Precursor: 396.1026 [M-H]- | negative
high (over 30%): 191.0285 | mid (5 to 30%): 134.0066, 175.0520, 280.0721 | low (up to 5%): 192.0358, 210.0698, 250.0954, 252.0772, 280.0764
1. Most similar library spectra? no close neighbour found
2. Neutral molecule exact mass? 397.1096
3. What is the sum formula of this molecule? C20H19N3O4S
4. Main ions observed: 191.0285 C9H7N2OS-
5. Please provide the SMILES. CC(Sc1nc2ccccc2c(=O)n1C)C(=O)Nc1ccc2c(c1)OCCO2
6. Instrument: Bruker timsTOF Pro 2
7. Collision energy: 60 eV
8. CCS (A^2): 204.3
